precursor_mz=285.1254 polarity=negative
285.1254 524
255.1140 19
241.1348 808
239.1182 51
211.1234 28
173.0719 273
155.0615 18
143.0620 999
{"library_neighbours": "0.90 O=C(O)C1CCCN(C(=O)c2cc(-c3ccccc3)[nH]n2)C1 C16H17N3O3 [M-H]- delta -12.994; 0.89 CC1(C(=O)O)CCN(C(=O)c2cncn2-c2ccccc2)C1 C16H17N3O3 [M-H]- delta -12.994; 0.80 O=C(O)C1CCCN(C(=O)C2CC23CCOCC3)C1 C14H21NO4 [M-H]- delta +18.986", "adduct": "[M-H]-", "neutral_mass": "286.1317", "formula": "C16H18N2O3", "precursor_ion": "C16H17N2O3-", "smiles": "c1c(CO)c(N2CCC(C)(C(=O)O)C2)nc2ccccc12", "name": "1-[3-(hydroxymethyl)quinolin-2-yl]-3-methylpyrrolidine-3-carboxylic acid", "instrument": "Bruker timsTOF Pro 2", "collision_energy": "stepped 20/40/60 eV", "ccs": "170.2"}
